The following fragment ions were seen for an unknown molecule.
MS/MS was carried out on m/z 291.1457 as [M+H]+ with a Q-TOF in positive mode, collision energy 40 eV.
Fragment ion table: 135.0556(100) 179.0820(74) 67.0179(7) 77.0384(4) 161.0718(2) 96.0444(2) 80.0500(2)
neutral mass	290.1379
precursor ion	C14H19N4O3+
fragments	179.0820 C9H11N2O2+; 135.0556 C7H7N2O+; 67.0179 C4H3O+
formula	C14H18N4O3
rdbe	8
smiles	Cc1cc(CNC(=O)c2n[nH]c3c2CC(C)OC3C)no1
name	rac-(5R,7S)-5,7-dimethyl-N-[(5-methyl-1,2-oxazol-3-yl)methyl]-1H,4H,5H,7H-pyrano[3,4-c]pyrazole-3-carboxamide
